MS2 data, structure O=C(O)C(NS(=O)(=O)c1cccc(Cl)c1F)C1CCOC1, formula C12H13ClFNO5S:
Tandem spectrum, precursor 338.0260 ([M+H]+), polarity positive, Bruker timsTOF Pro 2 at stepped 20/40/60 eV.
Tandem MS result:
71.0494 111
83.0491 193
101.0601 338
108.9841 247
128.9903 999
148.9625 67
156.9966 524
176.9578 50
192.9523 688
221.9791 370
262.0097 459
292.0202 864
